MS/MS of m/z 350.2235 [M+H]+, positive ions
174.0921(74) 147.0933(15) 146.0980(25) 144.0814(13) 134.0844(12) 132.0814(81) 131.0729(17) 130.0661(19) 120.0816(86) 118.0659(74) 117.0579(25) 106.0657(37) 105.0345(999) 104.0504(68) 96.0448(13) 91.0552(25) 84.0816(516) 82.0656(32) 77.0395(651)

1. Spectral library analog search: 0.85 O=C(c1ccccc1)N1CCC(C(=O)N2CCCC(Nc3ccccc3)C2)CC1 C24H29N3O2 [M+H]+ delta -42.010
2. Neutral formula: C22H27N3O
3. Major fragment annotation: 132.0814 C9H10N+, 120.0816 C8H10N+, 105.0345 C7H5O+, 84.0816 C5H10N+, 77.0395 C6H5+
4. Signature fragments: 105.0345 = benzoyl, 77.0395 = phenyl
5. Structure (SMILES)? O=C(c1ccccc1)N1CCC(CN2CCC(Nc3ccccc3)C2)C1
6. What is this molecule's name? 1-[(1-benzoylpyrrolidin-3-yl)methyl]-N-phenylpyrrolidin-3-amine
7. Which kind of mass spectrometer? Bruker timsTOF Pro 2
8. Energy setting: 60 eV
9. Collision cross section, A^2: 186.5
